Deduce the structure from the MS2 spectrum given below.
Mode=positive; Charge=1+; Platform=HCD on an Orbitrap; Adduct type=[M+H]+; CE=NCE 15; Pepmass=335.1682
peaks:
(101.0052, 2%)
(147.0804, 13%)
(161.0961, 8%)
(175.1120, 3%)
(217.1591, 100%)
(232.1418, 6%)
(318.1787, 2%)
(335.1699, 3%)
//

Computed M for [M+H]+: 335.1682 - 1.0073 = 334.1609
Considering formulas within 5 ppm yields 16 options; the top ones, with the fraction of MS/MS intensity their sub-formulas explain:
C19H24ClFN2 -0.8 ppm, 83%
C17H20F2N4O +1.2 ppm, 93%
C19H26O3S +2.0 ppm, 94%
C14H21F3N4O2 -2.2 ppm, 93%
C15H25F2N2O2P -3.7 ppm, 93%
Candidate C19H26O3S preferred (+2.0 ppm, RDBE 7); candidates such as C17H20F2N4O achieve the same coverage only with more heteroatom kinds.
Interpretation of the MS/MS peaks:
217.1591 C15H21O+, loss of C4H6O2S
175.1120 C12H15O+, loss of C7H12O2S
161.0961 C11H13O+, loss of C8H14O2S
147.0804 C10H11O+, loss of C9H16O2S
What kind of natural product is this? Terpenoids; Sesquiterpenoids; Eremophilane sesquiterpenoids
Which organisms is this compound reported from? Petasites hybridus
The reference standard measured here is Ues7BS5jmk, C19H26O3S, CSC=CC(=O)OC1CCC2=CC(=O)C(=C(C)C)CC2(C)C1C.
